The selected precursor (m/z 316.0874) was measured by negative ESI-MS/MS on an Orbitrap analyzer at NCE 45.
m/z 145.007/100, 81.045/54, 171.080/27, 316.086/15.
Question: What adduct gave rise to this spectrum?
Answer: [M-H]-
Question: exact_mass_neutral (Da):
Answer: 317.0946
Question: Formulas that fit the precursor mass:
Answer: C14H15N5O2S (+0.1 ppm), C9H10F3N9O (-4.3 ppm), C13H19NO6S (+4.3 ppm), C12H22Cl2FNO3 (-4.4 ppm); 28 CHNOPSFCl formulas within 5 ppm
Question: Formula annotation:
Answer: C14H15N5O2S
Question: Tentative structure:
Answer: Cc1cc(NS(=O)(=O)c2cnn(C)c2)n(-c2ccccc2)n1
